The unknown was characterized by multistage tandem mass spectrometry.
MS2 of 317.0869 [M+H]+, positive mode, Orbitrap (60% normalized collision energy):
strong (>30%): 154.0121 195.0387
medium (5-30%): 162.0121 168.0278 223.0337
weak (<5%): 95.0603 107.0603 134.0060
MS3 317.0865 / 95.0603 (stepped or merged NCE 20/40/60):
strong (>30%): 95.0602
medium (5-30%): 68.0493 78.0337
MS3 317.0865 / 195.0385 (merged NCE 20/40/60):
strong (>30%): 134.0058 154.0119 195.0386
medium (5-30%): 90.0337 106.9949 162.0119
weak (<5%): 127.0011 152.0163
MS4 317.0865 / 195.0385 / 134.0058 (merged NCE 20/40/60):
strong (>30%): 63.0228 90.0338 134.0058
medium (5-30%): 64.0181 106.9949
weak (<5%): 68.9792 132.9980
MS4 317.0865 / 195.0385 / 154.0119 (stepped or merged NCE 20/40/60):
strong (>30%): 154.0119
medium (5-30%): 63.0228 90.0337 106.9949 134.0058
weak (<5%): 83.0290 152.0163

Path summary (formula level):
C15H14FN4OS+, minus C10H7FN2OS gives C5H7N2+
C15H14FN4OS+, minus C6H6N2O gives C9H8FN2S+, minus C2H4FN gives C7H4NS+
C15H14FN4OS+, minus C6H6N2O gives C9H8FN2S+, minus C2H3N gives C7H5FNS+
Give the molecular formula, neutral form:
C15H13FN4OS
SMILES:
CN(CC(=O)Nc1cccnc1)c1nc2c(F)cccc2s1
